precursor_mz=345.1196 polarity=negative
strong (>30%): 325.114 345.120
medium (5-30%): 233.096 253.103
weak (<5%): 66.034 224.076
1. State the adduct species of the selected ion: [M-H]-
2. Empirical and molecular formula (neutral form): C14H20F2N4O2S
3. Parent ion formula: C14H19F2N4O2S-
4. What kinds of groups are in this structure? urea; benzene ring; pyrrolidine
5. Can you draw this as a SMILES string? FC1(F)CCN(C(=O)Nc2ccc(S(=O)(=NC)N(C)C)cc2)C1
6. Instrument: Orbitrap ID-X
7. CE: NCE 20%
